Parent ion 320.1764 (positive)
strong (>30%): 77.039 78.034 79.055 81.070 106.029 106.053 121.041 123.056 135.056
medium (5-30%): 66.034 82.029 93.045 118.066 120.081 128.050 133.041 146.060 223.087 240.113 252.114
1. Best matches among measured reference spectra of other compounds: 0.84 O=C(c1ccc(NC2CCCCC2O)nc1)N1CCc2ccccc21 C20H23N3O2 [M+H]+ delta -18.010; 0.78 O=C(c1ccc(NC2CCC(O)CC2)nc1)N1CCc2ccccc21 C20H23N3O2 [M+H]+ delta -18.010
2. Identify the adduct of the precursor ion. [M+H]+
3. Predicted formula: C20H21N3O
4. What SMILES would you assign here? O=C(c1ccc(N2CC3CCC2C3)nc1)N1CCc2ccccc21
5. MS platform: Bruker timsTOF Pro 2
6. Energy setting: 60 eV
7. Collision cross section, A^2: 183.6
